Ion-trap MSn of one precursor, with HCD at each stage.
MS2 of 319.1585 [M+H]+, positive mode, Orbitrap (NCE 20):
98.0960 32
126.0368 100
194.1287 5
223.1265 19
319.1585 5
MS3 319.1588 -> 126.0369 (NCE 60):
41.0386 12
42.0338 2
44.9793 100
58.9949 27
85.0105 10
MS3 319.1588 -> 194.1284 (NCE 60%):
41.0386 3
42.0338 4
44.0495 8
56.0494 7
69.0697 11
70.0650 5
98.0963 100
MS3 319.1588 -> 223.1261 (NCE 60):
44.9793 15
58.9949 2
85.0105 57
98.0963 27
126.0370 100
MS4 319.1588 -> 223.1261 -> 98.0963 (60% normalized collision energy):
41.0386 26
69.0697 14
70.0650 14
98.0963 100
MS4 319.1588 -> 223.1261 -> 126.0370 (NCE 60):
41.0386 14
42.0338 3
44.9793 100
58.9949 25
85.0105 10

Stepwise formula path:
C16H23N4OS+ -(C10H15N3O)-> C6H8NS+
C16H23N4OS+ -(C6H7NS)-> C10H16N3O+
C16H23N4OS+ -(C4H4N2O)-> C12H19N2S+ -(C6H7NS)-> C6H12N+
C16H23N4OS+ -(C4H4N2O)-> C12H19N2S+ -(C6H11N)-> C6H8NS+
formula: C16H22N4OS
smiles: Cc1nc(C)c(CN2CCC(COc3cnccn3)CC2)s1
